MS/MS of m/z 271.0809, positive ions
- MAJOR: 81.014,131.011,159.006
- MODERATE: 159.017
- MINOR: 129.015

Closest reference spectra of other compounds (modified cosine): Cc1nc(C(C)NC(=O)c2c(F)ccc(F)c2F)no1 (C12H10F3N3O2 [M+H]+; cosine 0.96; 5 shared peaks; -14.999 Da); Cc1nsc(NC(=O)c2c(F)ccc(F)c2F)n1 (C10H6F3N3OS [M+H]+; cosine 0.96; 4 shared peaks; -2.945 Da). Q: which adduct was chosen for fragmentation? [M+H]+. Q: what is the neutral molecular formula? C11H9F3N4O. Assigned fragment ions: 159.006 C7H2F3O+, 131.011 C6H2F3+. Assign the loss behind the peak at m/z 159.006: C4H8N4. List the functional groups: amide; benzene ring; aryl fluoride. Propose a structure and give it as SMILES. Cc1nnc(NC(=O)c2c(F)ccc(F)c2F)n1C. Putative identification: N-(4,5-dimethyl-4H-1,2,4-triazol-3-yl)-2,3,6-trifluorobenzamide. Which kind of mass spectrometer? Bruker timsTOF Pro 2. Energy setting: 60 eV. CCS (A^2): 152.0.
